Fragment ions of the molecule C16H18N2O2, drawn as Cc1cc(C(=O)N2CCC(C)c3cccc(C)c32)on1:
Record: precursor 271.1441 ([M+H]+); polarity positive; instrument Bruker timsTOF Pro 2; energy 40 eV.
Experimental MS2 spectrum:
m/z	relative abundance	Annotation
82.029	91	C4H4NO+
110.024	100	C5H4NO2+
117.057	6	C8H7N+
118.065	6	C8H8N+
130.065	7	C9H8N+
131.073	8	C9H9N+
132.081	15	C9H10N+
134.097	3	C9H12N+
142.065	26	C10H8N+
144.081	8	C10H10N+
145.089	11	C10H11N+
146.061	5	C9H8NO+
146.097	25	C10H12N+
160.076	22	C10H10NO+
160.112	5	C11H14N+
161.119	4	C11H15N+
Ion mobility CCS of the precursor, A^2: 159.5
